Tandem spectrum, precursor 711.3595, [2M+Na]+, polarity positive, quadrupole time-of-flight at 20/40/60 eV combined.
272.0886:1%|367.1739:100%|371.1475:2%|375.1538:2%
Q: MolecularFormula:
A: C18H24N4O3
Q: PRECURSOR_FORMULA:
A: C36H48N8NaO6+
Q: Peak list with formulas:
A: 367.1739 C18H24N4NaO3+
